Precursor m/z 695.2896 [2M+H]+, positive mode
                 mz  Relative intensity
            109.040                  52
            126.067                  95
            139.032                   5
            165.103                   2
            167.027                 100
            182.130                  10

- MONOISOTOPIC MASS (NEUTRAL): 347.1401
- Which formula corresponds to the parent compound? C18H22ClN3O2
- Annotated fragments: 182.130 C9H16N3O+, 167.027 C9H8ClO+, 139.032 C8H8Cl+, 126.067 C5H8N3O+, 109.040 C5H5N2O+
- Structural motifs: amide; benzene ring; pyrazole; aryl chloride
- Resolved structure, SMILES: Cc1cc(C(=O)NC2CCOc3c(Cl)cccc32)nn1C(C)(C)C
- MS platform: Bruker timsTOF Pro 2
- Collision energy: 60 eV
- Collision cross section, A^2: 266.7
